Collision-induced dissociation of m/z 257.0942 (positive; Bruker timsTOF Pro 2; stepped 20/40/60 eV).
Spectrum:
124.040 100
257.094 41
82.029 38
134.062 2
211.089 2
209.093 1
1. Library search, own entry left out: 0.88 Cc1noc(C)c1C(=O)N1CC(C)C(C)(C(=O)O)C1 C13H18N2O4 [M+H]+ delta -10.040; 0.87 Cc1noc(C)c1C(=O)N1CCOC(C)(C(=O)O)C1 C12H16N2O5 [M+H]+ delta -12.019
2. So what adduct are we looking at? [M+H]+
3. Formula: C11H13FN2O4
4. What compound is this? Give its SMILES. c1(C(=O)N2CCC(F)(C(=O)O)C2)c(C)noc1C
